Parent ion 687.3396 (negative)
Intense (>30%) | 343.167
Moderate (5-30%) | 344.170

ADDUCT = [2M-H]-
FORMULA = C19H24N2O4
FRAGMENTS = 343.167 C19H23N2O4-
INSTRUMENT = Bruker timsTOF Pro 2
COLLISION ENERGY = 20 eV
CCS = 250.7
